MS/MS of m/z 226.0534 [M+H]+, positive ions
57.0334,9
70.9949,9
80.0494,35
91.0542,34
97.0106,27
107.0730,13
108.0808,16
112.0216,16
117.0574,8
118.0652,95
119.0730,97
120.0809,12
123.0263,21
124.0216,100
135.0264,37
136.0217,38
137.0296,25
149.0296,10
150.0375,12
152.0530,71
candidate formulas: C10H11NO3S (+0.7 ppm), C8H13F2NS2 (+1.7 ppm), C5H12ClN5OS (+4.5 ppm); 7 CHNOPSFCl formulas within 5 ppm
formula: C10H11NO3S
fragments: 152.0530 C8H10NS+, 136.0217 C7H6NS+, 124.0216 C6H6NS+
smiles: O=C(O)CN1C(=O)CCCc2sccc21
name: 2-{5-oxo-4H,5H,6H,7H,8H-thieno[3,2-b]azepin-4-yl}acetic acid
instrument: Orbitrap ID-X
collision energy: NCE 60%
